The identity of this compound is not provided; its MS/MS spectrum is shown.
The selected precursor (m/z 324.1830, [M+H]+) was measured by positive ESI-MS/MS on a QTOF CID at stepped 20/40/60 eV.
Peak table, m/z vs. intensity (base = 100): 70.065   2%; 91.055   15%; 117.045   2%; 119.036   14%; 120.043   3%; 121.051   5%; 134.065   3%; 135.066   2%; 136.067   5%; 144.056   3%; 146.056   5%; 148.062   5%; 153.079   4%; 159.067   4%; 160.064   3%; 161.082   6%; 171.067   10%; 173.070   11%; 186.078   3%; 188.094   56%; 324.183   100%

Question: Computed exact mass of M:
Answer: 323.1746
Question: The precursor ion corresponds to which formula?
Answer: C18H22N5O+
Question: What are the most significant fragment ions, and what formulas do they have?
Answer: 188.094 C9H10N5+, 119.036 C5H3N4+, 91.055 C7H7+
Question: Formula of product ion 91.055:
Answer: C7H7+
Question: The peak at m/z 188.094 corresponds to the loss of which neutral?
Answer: C9H12O
Question: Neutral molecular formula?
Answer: C18H21N5O
Question: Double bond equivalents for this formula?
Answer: 11
Question: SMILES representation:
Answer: c1ccc(CCCOC2CCN(c3ncnc4nc[nH]c34)C2)cc1
Question: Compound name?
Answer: 6-[3-(3-phenylpropoxy)pyrrolidin-1-yl]-7H-purine
